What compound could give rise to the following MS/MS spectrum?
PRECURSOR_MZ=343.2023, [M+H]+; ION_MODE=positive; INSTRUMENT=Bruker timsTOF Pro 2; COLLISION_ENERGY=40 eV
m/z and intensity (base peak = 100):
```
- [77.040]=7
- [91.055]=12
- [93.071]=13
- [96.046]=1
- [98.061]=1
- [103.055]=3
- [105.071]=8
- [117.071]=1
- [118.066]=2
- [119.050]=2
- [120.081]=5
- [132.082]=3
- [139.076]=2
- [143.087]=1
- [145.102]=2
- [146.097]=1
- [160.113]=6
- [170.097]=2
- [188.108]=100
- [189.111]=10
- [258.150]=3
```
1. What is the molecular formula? C20H26N2O3
2. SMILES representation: O=C(NCc1ccc(CN2CCCC2=O)cc1)C1CC12CCOCC2
